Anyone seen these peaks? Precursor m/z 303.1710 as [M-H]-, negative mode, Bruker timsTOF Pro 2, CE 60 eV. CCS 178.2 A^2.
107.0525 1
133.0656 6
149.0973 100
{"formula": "C17H24N2O3", "fragments": "149.0973 C10H13O-, 133.0656 C9H9O-", "smiles": "Cc1ccc(C(C)C)c(OC(C)C(=O)NC2CNC(=O)C2)c1", "name": "2-[5-methyl-2-(propan-2-yl)phenoxy]-N-(5-oxopyrrolidin-3-yl)propanamide"}
